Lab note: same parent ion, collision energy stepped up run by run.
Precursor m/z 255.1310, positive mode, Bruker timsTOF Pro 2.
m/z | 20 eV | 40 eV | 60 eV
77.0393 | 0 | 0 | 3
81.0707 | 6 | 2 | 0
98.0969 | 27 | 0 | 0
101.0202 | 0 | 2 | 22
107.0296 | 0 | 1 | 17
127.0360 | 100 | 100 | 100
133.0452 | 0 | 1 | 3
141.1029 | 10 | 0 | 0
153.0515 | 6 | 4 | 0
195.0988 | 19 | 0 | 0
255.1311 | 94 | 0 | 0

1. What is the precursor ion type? [M+H]+
2. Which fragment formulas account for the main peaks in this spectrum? 195.0988 C12H13F2+, 141.1029 C7H13N2O+, 127.0360 C7H5F2+, 107.0296 C7H4F+, 98.0969 C6H12N+
3. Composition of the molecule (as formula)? C13H16F2N2O
4. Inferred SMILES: C(N)(=O)NCC1(c2ccc(F)cc2F)CCCC1
5. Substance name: {[1-(2,4-difluorophenyl)cyclopentyl]methyl}urea
